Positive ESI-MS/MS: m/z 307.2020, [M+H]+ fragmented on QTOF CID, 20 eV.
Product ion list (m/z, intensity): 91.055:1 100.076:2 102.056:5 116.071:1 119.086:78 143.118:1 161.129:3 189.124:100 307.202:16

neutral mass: 306.1943
candidate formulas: C10H26N8OS (-1.0 ppm), C17H26N2O3 (+1.2 ppm), C16H31ClO3 (-4.7 ppm), C15H23FN6 (-6.9 ppm), C17H26F4 (-7.6 ppm); 14 CHNOPSFCl formulas within 10 ppm
formula: C17H26N2O3
fragments: 189.124 C8H17N2O3+; 119.086 C9H11+; 102.056 C4H8NO2+
rdbe: 6
smiles: Cc1cccc(C(C)N2CCOC(CN(C)CC(=O)O)C2)c1
